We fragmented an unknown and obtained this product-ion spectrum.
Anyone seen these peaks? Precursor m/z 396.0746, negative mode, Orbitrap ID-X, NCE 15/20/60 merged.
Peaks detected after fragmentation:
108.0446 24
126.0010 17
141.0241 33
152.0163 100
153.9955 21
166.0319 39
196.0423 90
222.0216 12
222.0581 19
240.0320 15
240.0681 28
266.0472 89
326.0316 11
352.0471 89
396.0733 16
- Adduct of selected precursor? [M-H]-
- Molecular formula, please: C17H19NO8S
- Give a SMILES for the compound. Cc1oc(=O)oc1COC(=O)C1=C(C2CCCO2)SC2C(C(C)O)C(=O)N12
